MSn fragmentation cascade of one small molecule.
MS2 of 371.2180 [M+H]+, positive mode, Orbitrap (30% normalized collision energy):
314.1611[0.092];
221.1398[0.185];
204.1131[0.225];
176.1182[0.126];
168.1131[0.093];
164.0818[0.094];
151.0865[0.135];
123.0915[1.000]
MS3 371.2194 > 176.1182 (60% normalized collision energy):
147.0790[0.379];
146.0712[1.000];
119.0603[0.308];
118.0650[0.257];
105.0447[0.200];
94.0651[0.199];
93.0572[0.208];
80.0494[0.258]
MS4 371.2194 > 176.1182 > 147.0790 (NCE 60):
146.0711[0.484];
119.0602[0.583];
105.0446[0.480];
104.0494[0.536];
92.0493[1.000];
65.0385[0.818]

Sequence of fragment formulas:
C19H27N6O2+ -(C9H13N3O2)-> C10H14N3+ -(C2H5)-> C8H9N3+
{"formula": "C19H26N6O2", "smiles": "Cc1nn(C)c(C)c1CC(=O)NC1CC(=O)N(C2CC2)C1c1ccnn1C"}
